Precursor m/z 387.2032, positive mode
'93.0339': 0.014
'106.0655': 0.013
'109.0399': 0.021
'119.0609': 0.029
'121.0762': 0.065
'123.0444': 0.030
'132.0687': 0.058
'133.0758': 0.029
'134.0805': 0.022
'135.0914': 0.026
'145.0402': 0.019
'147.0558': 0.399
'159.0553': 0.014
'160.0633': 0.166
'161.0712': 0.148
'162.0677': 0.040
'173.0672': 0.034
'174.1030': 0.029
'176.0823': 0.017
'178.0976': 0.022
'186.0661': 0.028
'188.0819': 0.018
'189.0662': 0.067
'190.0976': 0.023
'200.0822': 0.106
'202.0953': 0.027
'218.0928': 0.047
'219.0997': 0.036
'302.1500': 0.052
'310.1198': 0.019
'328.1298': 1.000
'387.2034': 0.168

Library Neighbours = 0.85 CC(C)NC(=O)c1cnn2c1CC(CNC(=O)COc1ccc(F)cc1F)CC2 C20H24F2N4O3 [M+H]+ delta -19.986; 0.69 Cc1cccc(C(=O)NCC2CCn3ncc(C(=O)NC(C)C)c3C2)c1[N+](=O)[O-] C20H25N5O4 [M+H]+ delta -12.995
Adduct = [M+H]+
Formula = C20H26N4O4
Fragments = 328.1298 C17H18N3O4+; 200.0822 C11H10N3O+; 161.0712 C9H9N2O+; 160.0633 C9H8N2O+; 147.0558 C8H7N2O+
Smiles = CC(C)NC(=O)c1cnn2c1CC(CNC(=O)COc1ccc(O)cc1)CC2
Name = 5-{[2-(4-hydroxyphenoxy)acetamido]methyl}-N-(propan-2-yl)-4H,5H,6H,7H-pyrazolo[1,5-a]pyridine-3-carboxamide
Instrument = Bruker timsTOF Pro 2
Collision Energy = stepped 20/40/60 eV
Ccs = 200.5
